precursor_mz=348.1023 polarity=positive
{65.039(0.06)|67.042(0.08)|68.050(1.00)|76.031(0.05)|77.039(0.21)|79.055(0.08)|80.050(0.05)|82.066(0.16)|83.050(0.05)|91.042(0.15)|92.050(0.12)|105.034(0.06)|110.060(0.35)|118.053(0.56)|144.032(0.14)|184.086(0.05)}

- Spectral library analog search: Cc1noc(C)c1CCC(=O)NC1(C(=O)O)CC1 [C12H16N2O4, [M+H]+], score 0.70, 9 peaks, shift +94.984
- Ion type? [M+H]+
- What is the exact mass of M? 347.0940
- Formula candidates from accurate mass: C8H19ClFN7O3S (+2.2 ppm), C16H17N3O4S (+3.0 ppm), C11H15ClF5N5 (+4.1 ppm), C11H21ClF2N3O3P (-7.7 ppm), C12H21Cl2F2N3O2 (-8.3 ppm); 88 CHNOPSFCl formulas within 10 ppm
- MolecularFormula: C16H17N3O4S
- Fragment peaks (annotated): 118.053 C7H6N2+, 110.060 C6H8NO+, 82.066 C5H8N+, 77.039 C6H5+, 68.050 C4H6N+
- What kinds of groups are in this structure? sulfone, benzene ring
- Proposed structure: C(Cc1nc(-c2ccc(S(C)(=O)=O)cc2)no1)c1c(C)noc1C
- Instrument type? Bruker timsTOF Pro 2
- Collision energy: 60 eV
- Collision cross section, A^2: 189.1
